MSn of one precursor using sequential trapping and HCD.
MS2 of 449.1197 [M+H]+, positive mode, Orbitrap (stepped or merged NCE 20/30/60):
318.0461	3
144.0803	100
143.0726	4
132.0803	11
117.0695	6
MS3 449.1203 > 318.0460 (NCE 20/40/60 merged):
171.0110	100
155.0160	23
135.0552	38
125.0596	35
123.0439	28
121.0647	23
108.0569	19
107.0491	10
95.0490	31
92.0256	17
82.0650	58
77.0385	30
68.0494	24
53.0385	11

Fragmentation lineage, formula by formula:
C21H25N2O5S2+ -(C9H9N)-> C12H16NO5S2+
Predicted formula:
C21H24N2O5S2
Structure, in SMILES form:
COc1ccc(S(=O)(=O)C2CS(=O)(=O)CC2NCCc2c[nH]c3ccccc23)cc1
